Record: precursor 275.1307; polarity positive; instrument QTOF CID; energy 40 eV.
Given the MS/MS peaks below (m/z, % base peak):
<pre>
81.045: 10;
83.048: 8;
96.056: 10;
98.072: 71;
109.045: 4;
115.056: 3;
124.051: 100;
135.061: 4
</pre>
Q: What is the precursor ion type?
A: [M+H]+
Q: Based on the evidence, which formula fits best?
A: C14H15FN4O
Q: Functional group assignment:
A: urea; benzene ring; pyrazole; aryl fluoride
Q: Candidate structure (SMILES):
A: Cn1nccc1NC(=O)NC1CC1c1ccc(F)cc1
